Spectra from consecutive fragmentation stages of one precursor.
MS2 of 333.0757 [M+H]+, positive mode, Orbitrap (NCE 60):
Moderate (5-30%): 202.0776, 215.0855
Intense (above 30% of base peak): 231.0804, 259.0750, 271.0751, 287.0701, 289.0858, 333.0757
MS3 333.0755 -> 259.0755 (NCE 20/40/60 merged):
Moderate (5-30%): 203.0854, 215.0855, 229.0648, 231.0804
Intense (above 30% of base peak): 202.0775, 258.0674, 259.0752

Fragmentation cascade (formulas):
C20H13O5+ -(C2H2O3)-> C18H11O2+
formula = C20H12O5
class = Organoheterocyclic compounds > Benzopyrans > 1-benzopyrans
smiles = O=C1OC2(c3ccc(O)cc3Oc3cc(O)ccc32)c2ccccc21
name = fluorescein
